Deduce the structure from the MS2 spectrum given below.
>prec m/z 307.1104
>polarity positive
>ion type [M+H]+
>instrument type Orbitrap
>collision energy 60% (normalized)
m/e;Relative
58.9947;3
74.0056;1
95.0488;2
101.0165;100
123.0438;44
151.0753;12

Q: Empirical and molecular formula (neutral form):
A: C15H18N2O3S
Q: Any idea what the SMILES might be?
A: CCOc1ccc(CC(=O)Nc2nccs2)cc1OCC
Q: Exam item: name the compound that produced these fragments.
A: 2-(3,4-diethoxyphenyl)-N-(1,3-thiazol-2-yl)acetamide
